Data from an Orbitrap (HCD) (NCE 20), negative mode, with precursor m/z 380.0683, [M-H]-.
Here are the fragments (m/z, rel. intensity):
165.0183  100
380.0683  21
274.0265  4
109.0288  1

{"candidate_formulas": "C21H16ClNO4 (-3.2 ppm), C20H16FN3S2 (-3.7 ppm), C13H18Cl2FN5O3 (-3.9 ppm), C20H8FN7O (-4.9 ppm); 80 CHNOPSFCl formulas within 5 ppm", "formula": "C21H16ClNO4", "smiles": "O=C(Nc1ccc(Cl)cc1C(O)c1ccccc1)c1ccc2c(c1)OCO2", "name": "N-{4-chloro-2-[hydroxy(phenyl)methyl]phenyl}-1,3-benzodioxole-5-carboxamide"}
